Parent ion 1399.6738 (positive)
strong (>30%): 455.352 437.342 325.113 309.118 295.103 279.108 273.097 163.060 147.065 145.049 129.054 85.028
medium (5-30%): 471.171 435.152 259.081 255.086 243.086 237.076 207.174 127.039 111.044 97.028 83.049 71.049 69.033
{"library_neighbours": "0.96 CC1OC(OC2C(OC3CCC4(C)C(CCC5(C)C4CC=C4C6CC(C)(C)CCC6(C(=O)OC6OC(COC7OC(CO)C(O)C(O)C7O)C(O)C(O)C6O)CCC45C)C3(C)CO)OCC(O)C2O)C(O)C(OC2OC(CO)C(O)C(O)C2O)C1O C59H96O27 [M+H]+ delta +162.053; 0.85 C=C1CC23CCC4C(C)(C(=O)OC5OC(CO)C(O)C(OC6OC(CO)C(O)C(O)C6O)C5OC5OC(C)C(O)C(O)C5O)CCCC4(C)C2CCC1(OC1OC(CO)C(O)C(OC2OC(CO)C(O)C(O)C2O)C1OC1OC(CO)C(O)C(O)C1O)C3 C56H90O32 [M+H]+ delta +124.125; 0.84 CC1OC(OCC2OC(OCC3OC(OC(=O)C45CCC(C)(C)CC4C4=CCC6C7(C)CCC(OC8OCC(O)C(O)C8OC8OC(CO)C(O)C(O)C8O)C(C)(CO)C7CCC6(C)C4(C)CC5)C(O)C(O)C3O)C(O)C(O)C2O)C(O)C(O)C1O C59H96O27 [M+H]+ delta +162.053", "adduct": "[M+H]+", "formula": "C65H106O32", "precursor_ion": "C65H107O32+", "class": "Lipids and lipid-like molecules / Prenol lipids", "name": "Macranthoidin B", "smiles": "CC1OC(OC2C(OC3CCC4(C)C(CCC5(C)C4CC=C4C6CC(C)(C)CCC6(C(=O)OC6OC(COC7OC(CO)C(O)C(O)C7O)C(O)C(O)C6O)CCC45C)C3(C)CO)OCC(O)C2O)C(O)C(OC2OC(CO)C(OC3OC(CO)C(O)C(O)C3O)C(O)C2O)C1O", "instrument": "Orbitrap ID-X, MSn scans merged into one pseudo-MS2", "collision_energy": "NCE 15/20/40/60 merged"}
